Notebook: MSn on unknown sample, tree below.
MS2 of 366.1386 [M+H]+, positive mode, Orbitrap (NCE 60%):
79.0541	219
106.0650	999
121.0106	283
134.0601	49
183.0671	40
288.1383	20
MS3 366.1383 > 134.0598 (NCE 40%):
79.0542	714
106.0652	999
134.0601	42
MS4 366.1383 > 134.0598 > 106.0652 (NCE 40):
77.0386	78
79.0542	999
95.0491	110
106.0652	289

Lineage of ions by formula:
C19H20N5OS+ -(C11H12N4S)-> C8H8NO+ -(CO)-> C7H8N+
Molecular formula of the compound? C19H19N5OS. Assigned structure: c1(C#N)c(SC(C(N)=O)c2ccccc2)nc(N(C)C)c(C#N)c1CC.
